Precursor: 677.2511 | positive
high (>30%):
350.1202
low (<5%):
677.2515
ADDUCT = [2M+Na]+
FORMULA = C16H22FNO3S
INSTRUMENT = Bruker timsTOF Pro 2
COLLISION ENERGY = 20 eV
CCS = 255.9
